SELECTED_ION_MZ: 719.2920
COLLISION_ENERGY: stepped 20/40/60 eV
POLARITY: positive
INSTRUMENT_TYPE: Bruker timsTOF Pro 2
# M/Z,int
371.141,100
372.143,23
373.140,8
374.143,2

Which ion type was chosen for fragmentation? [2M+Na]+. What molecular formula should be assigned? C18H24N2O3S.
